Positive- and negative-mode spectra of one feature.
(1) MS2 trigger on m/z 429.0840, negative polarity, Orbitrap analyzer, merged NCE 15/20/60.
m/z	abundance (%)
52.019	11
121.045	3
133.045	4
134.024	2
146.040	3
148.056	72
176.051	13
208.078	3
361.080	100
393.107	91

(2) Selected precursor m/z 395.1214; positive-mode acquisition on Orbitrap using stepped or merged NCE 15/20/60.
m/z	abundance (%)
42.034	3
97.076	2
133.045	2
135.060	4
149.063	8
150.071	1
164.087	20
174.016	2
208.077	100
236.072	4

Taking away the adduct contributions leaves 394.1146 from 429.0840 as [M+Cl]-; 394.1141 from 395.1214 as [M+H]+.
Give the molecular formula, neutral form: C19H17F3N2O4
What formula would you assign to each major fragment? from the [M+Cl]- precursor, 393.107 C19H16F3N2O4-; 361.080 C18H12F3N2O3-; 148.056 C9H7FN-; 133.045 C9H6F-; 52.019 C3H2N-
Write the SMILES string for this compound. COC(=O)N1CCc2ccc(F)cc2C1C(=O)Nc1cccc(OC(F)F)c1
